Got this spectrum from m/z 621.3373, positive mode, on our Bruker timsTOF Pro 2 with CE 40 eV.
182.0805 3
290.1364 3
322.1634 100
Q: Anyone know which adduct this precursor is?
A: [2M+Na]+
Q: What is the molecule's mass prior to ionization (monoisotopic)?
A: 299.1733
Q: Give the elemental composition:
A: C15H25NO5
Q: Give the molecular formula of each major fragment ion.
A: 322.1634 C15H25NNaO5+
Q: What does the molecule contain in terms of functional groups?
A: carboxylic acid; amide; methoxy; pyrrolidine
Q: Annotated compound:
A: 2-(methoxymethyl)-1-[3-(oxan-4-yl)propanoyl]pyrrolidine-2-carboxylic acid
Q: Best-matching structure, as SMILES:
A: C1CN(C(=O)CCC2CCOCC2)C(COC)(C(=O)O)C1
